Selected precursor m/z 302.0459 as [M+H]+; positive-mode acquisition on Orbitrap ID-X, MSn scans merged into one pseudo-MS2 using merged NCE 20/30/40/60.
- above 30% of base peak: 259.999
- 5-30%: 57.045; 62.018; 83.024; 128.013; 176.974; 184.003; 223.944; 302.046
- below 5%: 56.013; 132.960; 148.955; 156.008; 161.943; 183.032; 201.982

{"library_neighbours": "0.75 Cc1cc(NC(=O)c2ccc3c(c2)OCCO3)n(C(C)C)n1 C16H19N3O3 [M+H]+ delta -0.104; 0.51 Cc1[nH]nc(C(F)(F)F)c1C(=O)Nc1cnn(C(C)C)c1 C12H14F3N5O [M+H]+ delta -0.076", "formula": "C12H13Cl2N3O2", "fragments": "259.999 C9H8Cl2N3O2+; 132.960 C5H3Cl2+; 83.024 C3H3N2O+", "smiles": "Cc1n[nH]c(=O)n1-c1cc(OC(C)C)c(Cl)cc1Cl"}
